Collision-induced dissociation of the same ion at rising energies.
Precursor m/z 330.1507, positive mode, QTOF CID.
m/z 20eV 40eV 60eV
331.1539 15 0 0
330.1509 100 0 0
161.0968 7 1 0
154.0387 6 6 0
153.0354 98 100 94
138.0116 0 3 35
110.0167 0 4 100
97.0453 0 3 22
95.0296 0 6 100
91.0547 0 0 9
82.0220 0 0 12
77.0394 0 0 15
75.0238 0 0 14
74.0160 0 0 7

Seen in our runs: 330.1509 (C19H21FNO3+) tops the low-energy scan, 95.0296 (C6H4F+) tops the high-energy scan.
Question: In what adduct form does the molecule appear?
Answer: [M+H]+
Question: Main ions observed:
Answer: 153.0354 C8H6FO2+; 138.0116 C7H3FO2+; 110.0167 C6H3FO+; 97.0453 C6H6F+; 95.0296 C6H4F+; 82.0220 C5H3F+
Question: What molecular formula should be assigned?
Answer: C19H20FNO3
Question: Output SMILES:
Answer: COc1ccc(F)cc1C(=O)N1CCC(c2ccccc2OC)C1
